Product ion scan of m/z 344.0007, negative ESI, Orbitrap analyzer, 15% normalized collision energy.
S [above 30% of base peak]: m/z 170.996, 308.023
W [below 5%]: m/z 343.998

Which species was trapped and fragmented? [M+Cl]-
Candidate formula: C13H9ClFN3O3
Fragment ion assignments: 308.023 C13H8ClFN3O3-; 170.996 C6H4ClN2O2-
From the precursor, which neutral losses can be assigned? ClH (hydrogen chloride) to 308.023
Notes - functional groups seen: nitro; urea; benzene ring; aryl fluoride; aryl chloride
Proper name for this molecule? DTHIB
Predicted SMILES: O=C(Nc1ccc(F)cc1)Nc1ccc(Cl)c([N+](=O)[O-])c1
